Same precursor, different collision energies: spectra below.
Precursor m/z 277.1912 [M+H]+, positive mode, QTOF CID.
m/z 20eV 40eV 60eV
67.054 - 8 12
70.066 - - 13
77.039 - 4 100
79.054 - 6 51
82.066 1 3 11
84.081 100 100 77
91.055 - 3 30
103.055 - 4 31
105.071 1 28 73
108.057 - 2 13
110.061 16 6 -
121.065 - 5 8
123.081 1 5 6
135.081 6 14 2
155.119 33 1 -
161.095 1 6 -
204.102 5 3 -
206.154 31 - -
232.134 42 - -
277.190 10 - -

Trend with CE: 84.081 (C5H10N+) dominant early, 77.039 (C6H5+) dominant late.
FRAGMENTS	232.134 C14H18NO2+; 206.154 C13H20NO+; 155.119 C8H15N2O+; 135.081 C9H11O+; 110.061 C6H8NO+; 108.057 C7H8O+; 105.071 C8H9+; 103.055 C8H7+
FORMULA	C16H24N2O2
SMILES	c1(C)ccc(C)c(OC2CCN(C(=O)NCC)CC2)c1
